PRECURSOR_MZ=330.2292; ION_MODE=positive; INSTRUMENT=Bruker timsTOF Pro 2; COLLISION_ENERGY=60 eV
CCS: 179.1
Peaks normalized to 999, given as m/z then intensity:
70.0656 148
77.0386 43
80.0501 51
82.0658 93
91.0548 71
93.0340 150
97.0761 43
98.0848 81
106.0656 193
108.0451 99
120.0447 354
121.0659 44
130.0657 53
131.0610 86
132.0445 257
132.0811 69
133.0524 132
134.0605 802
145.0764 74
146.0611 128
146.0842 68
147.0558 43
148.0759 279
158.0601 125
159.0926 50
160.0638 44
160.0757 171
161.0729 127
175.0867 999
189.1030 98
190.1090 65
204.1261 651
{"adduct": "[M+H]+", "neutral_mass": "329.2216", "formula": "C18H27N5O", "groups": "tertiary amine; aniline nitrogen; benzene ring; piperazine", "smiles": "CCOc1ccccc1N1CCN(Cc2nnc(CC)n2C)CC1"}
